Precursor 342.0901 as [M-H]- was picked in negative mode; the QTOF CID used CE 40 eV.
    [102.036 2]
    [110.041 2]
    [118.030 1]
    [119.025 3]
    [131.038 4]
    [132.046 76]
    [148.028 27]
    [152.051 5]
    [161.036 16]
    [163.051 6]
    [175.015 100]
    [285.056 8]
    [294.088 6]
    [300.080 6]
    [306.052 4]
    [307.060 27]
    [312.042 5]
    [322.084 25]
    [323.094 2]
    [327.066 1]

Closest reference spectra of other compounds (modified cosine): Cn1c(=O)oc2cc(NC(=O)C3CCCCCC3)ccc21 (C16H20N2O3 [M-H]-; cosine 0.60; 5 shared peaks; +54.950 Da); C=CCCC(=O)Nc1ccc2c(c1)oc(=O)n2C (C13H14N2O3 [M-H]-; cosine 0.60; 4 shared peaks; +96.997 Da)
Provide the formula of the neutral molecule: C17H14FN3O4
Annotate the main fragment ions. 175.015 C8H3N2O3-, 148.028 C7H4N2O2-, 132.046 C8H6NO-
Substructure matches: amide; benzene ring; aryl fluoride
Candidate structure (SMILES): CC(=O)Nc1cc(C(=O)Nc2ccc3c(c2)oc(=O)n3C)ccc1F
